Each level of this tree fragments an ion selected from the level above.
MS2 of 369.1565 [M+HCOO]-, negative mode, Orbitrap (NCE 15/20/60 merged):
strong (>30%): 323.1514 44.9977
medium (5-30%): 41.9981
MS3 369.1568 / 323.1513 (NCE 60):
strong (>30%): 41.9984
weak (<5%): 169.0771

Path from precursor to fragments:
C19H21N4O4-, minus CH2O2 gives C18H19N4O2-
Q: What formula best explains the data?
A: C18H20N4O2
Q: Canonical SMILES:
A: Cc1ccc(-c2ccc(C(=O)NC3CCC(C(N)=O)C3)cc2)nn1
